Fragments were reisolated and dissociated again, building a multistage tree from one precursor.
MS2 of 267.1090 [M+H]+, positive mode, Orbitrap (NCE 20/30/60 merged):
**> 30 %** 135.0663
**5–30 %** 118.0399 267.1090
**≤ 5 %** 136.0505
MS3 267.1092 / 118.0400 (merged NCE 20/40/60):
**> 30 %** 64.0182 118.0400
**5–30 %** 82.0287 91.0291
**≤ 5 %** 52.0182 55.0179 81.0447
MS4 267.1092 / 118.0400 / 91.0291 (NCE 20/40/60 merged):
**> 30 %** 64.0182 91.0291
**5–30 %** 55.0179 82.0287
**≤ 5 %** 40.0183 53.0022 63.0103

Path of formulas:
C11H15N4O4+, minus C5H11NO4 gives C6H4N3+, minus CHN gives C5H3N2+
Formula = C11H14N4O4
Name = tubercidin
Smiles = Nc1ncnc2c1ccn2C1OC(CO)C(O)C1O
